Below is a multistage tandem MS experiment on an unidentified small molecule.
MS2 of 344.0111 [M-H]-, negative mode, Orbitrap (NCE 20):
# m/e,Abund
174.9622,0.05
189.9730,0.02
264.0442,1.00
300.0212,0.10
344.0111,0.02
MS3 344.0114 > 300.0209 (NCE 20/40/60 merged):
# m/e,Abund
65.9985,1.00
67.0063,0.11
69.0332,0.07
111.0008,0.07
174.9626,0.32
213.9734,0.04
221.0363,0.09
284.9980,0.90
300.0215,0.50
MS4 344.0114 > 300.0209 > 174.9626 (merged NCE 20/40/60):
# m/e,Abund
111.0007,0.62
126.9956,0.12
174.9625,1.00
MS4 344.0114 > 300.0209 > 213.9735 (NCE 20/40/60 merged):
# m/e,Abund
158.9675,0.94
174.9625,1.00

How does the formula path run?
C12H11ClN3O5S- -(CO2)-> C11H11ClN3O3S- -(C5H7N3O)-> C6H4ClO2S-
State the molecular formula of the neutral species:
C12H12ClN3O5S
Please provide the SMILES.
COc1cc(NS(=O)(=O)c2ccc(C(=O)O)c(Cl)c2)nn1C
